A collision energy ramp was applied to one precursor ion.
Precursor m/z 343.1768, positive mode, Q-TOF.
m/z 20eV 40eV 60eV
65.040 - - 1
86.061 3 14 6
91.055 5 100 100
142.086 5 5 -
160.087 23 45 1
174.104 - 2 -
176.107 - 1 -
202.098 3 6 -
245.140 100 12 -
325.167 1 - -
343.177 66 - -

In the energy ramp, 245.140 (C13H17N4O+) starts as the base peak and 91.055 (C7H7+) ends as it.
Adduct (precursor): [M+H]+. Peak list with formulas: 245.140 C13H17N4O+; 160.087 C9H10N3+; 91.055 C7H7+; 86.061 C4H8NO+. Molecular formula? C18H22N4O3. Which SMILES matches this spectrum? O=C(C1CCOC1)N1CCOCC1c1ncnn1Cc1ccccc1.
